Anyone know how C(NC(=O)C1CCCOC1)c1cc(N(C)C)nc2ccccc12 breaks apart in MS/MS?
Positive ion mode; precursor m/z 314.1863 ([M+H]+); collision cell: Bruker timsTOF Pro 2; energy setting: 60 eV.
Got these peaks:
mz[200.119]=100
mz[173.108]=78
mz[171.091]=47
mz[170.083]=48
mz[169.076]=36
mz[157.084]=78
mz[156.076]=37
mz[144.080]=35
mz[143.073]=48
mz[142.065]=46
mz[130.066]=70
mz[129.063]=42
mz[115.055]=52
